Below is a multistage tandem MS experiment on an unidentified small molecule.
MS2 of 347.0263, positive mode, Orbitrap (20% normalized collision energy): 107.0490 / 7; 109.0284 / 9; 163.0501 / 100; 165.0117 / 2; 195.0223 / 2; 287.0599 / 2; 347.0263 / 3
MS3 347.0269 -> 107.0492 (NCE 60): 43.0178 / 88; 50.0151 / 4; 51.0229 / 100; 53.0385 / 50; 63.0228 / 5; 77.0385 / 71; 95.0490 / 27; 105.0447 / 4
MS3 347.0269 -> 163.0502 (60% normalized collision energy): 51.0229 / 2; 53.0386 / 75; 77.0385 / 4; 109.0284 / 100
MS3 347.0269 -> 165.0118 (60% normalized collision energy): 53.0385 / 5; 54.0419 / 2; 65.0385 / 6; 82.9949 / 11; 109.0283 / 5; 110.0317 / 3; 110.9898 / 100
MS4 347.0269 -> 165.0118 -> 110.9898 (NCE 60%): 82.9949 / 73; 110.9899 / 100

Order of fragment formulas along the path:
C14H11N4O3S2+ -(C6H4N2OS2)-> C8H7N2O2+
C14H11N4O3S2+ -(C7H6N2O2S)-> C7H5N2OS+ -(C2H2N2)-> C5H3OS+
Adduct	[M+H]+
Formula	C14H10N4O3S2
Smiles	Cc1ccc(-c2nnc(CSc3nnc(-c4cccs4)o3)o2)o1
Name	2-(5-methylfuran-2-yl)-5-({[5-(thiophen-2-yl)-1,3,4-oxadiazol-2-yl]sulfanyl}methyl)-1,3,4-oxadiazole
